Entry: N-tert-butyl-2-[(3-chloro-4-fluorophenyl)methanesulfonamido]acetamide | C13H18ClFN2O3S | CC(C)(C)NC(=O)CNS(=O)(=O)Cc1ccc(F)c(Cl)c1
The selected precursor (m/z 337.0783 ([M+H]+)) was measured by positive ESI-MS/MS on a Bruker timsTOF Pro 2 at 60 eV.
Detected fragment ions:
83.029	30
107.030	216	C7H4F+
108.037	131	C7H5F+
116.991	74
143.006	999	C7H5ClF+
Collision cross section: 175.8
